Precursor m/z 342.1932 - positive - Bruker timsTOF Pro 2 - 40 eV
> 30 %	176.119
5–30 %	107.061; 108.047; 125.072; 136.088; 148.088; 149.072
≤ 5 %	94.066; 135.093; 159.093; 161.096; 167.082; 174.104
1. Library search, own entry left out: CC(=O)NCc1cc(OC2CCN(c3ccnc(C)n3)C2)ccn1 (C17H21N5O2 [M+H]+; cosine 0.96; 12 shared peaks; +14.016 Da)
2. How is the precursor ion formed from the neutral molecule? [M+H]+
3. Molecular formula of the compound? C18H23N5O2
4. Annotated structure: CC(=O)NCc1cc(OC2CCN(c3cc(C)nc(C)n3)C2)ccn1
